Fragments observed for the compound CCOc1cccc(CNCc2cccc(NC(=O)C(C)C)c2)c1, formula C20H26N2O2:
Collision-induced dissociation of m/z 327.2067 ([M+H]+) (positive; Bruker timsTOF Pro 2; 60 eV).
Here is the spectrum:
m/z (Th) | int (%) | Ion
--- | --- | ---
77.040 | 58.2 | C6H5+
79.056 | 32.5 | C6H7+
91.055 | 42.5 | C7H7+
105.071 | 15.1 | C8H9+
106.066 | 53.1 | C7H8N+
107.051 | 100.0 | C7H7O+
132.082 | 5.0 | C9H10N+
135.082 | 15.6 | C9H11O+
